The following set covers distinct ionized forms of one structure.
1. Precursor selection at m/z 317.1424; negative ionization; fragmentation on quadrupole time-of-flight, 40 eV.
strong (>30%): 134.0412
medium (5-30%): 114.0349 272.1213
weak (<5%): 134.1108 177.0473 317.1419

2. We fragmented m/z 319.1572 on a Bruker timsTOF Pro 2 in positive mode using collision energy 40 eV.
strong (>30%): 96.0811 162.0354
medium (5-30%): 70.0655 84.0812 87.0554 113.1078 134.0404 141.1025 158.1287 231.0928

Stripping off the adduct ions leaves 318.1497 from 317.1424 as [M-H]-, 318.1499 from 319.1572 as [M+H]+.
FORMULA	C16H19FN4O2
FRAGMENTS	from the [M-H]- precursor, 272.1213 C15H15FN3O-, 134.0412 C8H5FN-, 114.0349 C8H4N-
NAME	N-[1-(carbamoylmethyl)piperidin-4-yl]-4-fluoro-1H-indole-2-carboxamide
SMILES	NC(=O)CN1CCC(NC(=O)c2cc3c(F)cccc3[nH]2)CC1
